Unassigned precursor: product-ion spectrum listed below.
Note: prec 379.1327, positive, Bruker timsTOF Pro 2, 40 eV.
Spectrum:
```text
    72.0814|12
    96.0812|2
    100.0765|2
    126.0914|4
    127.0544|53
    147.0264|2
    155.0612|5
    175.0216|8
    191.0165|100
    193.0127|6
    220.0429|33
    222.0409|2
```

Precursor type [M+H]+; M(neutral) = 379.1327 - 1.0073 = 378.1254 Da.
131 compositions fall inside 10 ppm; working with C18H22N2O5S (+1.3 ppm; RDBE 9).
The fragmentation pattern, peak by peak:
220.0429 C11H10NO2S+, loss of C7H13NO3
191.0165 C10H7O2S+, loss of C8H16N2O3
175.0216 C10H7OS+, loss of C8H16N2O4
127.0544 C10H7+, loss of C8H16N2O5S
126.0914 C7H12NO+, loss of C11H11NO4S
72.0814 C4H10N+, loss of C14H13NO5S
The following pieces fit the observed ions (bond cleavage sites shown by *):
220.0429 *CNS(=O)(=O)c1ccc2ccccc2c1
191.0165 *S(=O)(=O)c1ccc2ccccc2c1
127.0544 *c1ccc2ccccc2c1
126.0914 *CCC(=O)NCC(*)(C)C
Conclusion: 2,2-dimethyl-3-[3-(naphthalene-2-sulfonamido)propanamido]propanoic acid, C18H22N2O5S, CC(C)(CNC(=O)CCNS(=O)(=O)c1ccc2ccccc2c1)C(=O)O.
